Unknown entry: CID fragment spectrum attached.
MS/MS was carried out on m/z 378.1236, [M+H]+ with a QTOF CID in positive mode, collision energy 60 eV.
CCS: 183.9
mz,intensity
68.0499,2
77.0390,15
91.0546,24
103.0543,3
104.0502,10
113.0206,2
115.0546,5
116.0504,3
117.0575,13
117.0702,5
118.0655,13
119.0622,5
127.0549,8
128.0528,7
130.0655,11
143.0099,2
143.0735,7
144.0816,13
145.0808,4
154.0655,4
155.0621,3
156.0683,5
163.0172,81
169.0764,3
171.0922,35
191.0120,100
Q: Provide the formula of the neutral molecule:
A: C19H15F4N3O
Q: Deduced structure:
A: O=C(NCCc1ccn(-c2ccccc2)n1)c1cccc(C(F)(F)F)c1F
